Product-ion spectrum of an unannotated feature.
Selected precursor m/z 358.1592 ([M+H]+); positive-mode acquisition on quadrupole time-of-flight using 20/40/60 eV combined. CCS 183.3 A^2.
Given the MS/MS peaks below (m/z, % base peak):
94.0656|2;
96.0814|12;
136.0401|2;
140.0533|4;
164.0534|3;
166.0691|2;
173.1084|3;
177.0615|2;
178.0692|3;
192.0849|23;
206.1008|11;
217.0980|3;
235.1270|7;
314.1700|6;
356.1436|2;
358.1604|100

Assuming [M+H]+, subtracting the adduct gives 358.1592 - 1.0073 = 357.1519 Da for the neutral.
Within 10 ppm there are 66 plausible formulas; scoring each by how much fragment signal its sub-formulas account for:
C16H24FN3O3S -0.9 ppm, 91%
C19H23N3O2S +2.3 ppm, 100%
C11H19N9O5 +2.8 ppm, 92%
C9H21F2N9O2S +3.4 ppm, 91%
The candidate C19H23N3O2S wins on explained fragment intensity; error +2.3 ppm, RDBE 10.
Fragments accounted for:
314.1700 C18H24N3S+, loss of carbon dioxide (CO2)
235.1270 C13H19N2S+, loss of C6H5NO2
206.1008 C12H16NS+, loss of C7H8N2O2
192.0849 C11H14NS+, loss of C8H10N2O2
178.0692 C10H12NS+, loss of C9H12N2O2
173.1084 C11H13N2+, loss of C8H11NO2S
140.0533 C7H10NS+, loss of C12H14N2O2
96.0814 C6H10N+, loss of C13H14N2O2S
Give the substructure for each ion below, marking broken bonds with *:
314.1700 *c1cccnc1CN1CCC(c2nc3c(s2)CCCC3)CC1
235.1270 *CN1CCC(c2nc3c(s2)CCCC3)CC1
206.1008 *CCC(CC*)c1nc2c(s1)CCCC2
173.1084 *c1cccnc1CN1CCC(*)CC1
Compound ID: 2-{[4-(4,5,6,7-tetrahydro-1,3-benzothiazol-2-yl)piperidin-1-yl]methyl}pyridine-3-carboxylic acid; molecular formula C19H23N3O2S; SMILES O=C(O)c1cccnc1CN1CCC(c2nc3c(s2)CCCC3)CC1
